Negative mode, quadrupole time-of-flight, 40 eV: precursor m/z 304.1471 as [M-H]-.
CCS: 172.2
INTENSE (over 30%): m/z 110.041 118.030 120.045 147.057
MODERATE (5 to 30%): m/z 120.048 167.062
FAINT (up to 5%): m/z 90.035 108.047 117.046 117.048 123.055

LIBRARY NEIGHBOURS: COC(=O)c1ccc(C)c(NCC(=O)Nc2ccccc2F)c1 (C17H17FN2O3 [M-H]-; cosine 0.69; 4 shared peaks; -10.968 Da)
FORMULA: C16H20FN3O2
PRECURSOR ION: C16H19FN3O2-
GROUPS: amide; secondary amine; benzene ring; aryl fluoride
SMILES: CCC(NCC(=O)Nc1ccccc1F)c1c(C)noc1C
